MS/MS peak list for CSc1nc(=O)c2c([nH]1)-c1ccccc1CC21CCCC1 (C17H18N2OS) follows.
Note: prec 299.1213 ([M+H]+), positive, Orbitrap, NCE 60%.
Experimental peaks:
74.0056 ... 100
129.0696 ... 12 [C10H9+]
140.0493 ... 16
141.0696 ... 11 [C11H9+]
154.0648 ... 9
156.0805 ... 81
165.0697 ... 19
166.0776 ... 28
179.0854 ... 17
181.1011 ... 21
184.0755 ... 44
191.0854 ... 13
193.0884 ... 17
195.0551 ... 52 [C12H7N2O+]
209.0960 ... 12
226.1227 ... 10
241.0427 ... 9 [C13H9N2OS+]
243.0584 ... 22 [C13H11N2OS+]
251.1177 ... 19 [C16H15N2O+]
299.1215 ... 12 [C17H19N2OS+]
